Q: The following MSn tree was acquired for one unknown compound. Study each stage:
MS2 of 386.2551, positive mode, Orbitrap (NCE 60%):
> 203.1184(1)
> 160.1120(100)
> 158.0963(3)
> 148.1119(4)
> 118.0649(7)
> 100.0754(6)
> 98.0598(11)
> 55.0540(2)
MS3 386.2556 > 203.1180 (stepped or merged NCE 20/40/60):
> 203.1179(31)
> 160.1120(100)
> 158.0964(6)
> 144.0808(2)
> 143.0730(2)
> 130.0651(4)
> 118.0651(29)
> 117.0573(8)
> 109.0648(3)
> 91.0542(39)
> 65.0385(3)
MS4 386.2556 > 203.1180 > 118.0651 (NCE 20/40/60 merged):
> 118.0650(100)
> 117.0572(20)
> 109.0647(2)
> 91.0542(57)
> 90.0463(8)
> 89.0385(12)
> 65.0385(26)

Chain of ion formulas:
C21H32N5O2+ -(C9H17N3O)-> C12H15N2O+ -(C4H7NO)-> C8H8N+
{"adduct": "[M+H]+", "formula": "C21H31N5O2", "smiles": "O=C(NCc1ccccc1N1CCCC1)N1CCN(C(=O)N2CCCC2)CC1"}
